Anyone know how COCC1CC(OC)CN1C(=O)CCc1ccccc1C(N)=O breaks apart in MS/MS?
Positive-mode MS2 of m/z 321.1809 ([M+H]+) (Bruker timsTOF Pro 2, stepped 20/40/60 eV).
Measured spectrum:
77.0394 6 C6H5+
80.0505 4 C5H6N+
82.0662 9 C5H8N+
103.0548 35 C8H7+
114.0919 28 C6H12NO+
130.0659 12 C9H8N+
131.0497 51 C9H7O+
133.0650 4 C9H9O+
146.1183 40 C7H16NO2+
148.0764 13 C9H10NO+
159.0446 29 C10H7O2+
176.0711 14 C10H10NO2+
260.1651 3 C16H22NO2+
272.1289 8 C16H18NO3+
276.1604 3 C16H22NO3+
304.1552 100 C17H22NO4+
321.1818 13 C17H25N2O4+
Ion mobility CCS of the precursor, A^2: 173.9
